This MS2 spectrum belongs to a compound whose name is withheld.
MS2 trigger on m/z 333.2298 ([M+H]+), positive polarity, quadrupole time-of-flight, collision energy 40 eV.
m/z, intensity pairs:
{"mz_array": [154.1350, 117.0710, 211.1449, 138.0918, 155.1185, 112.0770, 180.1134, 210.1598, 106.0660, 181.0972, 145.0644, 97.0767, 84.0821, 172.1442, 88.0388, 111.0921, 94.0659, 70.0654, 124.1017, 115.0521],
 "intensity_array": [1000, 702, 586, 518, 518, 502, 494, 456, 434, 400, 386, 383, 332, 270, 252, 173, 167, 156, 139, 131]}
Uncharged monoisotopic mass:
332.2212
Elemental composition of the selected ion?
C18H29N4O2+
Which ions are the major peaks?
211.1449 C11H19N2O2+, 154.1350 C8H16N3+, 117.0710 C9H9+
Annotate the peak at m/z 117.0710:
C9H9+
Based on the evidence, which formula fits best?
C18H28N4O2
In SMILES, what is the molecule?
CC(C(=O)N1CCCC(C(=O)NCCN)C1)C(N)c1ccccc1
Proposed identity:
1-(3-amino-2-methyl-3-phenylpropanoyl)-N-(2-aminoethyl)piperidine-3-carboxamide
